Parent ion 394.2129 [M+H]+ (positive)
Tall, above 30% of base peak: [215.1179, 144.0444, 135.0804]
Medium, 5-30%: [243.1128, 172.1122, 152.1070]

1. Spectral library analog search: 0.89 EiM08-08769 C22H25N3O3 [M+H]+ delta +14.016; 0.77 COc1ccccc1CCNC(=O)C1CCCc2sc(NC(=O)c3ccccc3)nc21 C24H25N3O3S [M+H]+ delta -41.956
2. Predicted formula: C23H27N3O3
3. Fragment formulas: 215.1179 C13H15N2O+; 172.1122 C12H14N+; 152.1070 C9H14NO+; 144.0444 C9H6NO+; 135.0804 C9H11O+
4. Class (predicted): Organic acids and derivatives > Carboxylic acids and derivatives
5. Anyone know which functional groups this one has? amide; methoxy; benzene ring; indole
6. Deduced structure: CC(C)C(NC(=O)c1cc2ccccc2[nH]1)C(=O)NCCc1ccc(OC)cc1
7. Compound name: EiM08-08651
8. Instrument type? Orbitrap ID-X
9. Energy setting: 30% (normalized)
